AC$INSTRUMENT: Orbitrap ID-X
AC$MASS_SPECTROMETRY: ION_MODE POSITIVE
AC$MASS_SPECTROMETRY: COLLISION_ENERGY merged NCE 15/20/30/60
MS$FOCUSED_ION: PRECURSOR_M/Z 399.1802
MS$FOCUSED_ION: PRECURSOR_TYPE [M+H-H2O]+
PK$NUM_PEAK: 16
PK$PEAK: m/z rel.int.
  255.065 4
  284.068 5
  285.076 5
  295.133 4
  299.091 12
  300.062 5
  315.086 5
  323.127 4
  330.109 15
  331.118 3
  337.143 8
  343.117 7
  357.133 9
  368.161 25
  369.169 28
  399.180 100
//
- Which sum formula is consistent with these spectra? C23H28O7
- Structural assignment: COc1cc2c(c(OC)c1OC)-c1c(cc3c(c1OC)OCO3)CC(C)C(C)(O)C2
- What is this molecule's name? Besigomsin
